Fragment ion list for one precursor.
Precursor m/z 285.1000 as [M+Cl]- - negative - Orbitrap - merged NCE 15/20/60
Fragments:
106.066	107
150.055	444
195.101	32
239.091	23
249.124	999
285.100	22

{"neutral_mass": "250.1317", "formula": "C13H18N2O3", "smiles": "Cc1ccc(C(=O)O)cc1NC(=O)NC(C)(C)C"}
